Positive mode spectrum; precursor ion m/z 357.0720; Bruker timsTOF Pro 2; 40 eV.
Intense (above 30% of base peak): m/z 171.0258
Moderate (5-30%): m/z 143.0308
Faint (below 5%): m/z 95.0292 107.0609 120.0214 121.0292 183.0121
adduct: [M+H]+
neutral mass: 356.0642
formula: C15H14F2N2O4S
fragments: 143.0308 C7H5F2O+, 95.0292 C6H4F+
smiles: CS(=O)(=O)Nc1ccc(NC(=O)c2cccc(OC(F)F)c2)cc1
name: 3-(difluoromethoxy)-N-(4-methanesulfonamidophenyl)benzamide
